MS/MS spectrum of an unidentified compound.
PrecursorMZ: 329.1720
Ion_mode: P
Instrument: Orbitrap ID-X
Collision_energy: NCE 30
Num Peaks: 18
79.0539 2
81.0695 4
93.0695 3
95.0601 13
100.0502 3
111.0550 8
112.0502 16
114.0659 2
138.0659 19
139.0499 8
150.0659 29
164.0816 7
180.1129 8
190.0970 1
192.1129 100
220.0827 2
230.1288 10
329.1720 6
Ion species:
[M+H]+
MolecularFormula:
C16H20N6O2
Tentative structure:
C1CN(C(=O)c2nccc(C)n2)C(c2n[nH]c(=O)n2C)C1C1CC1
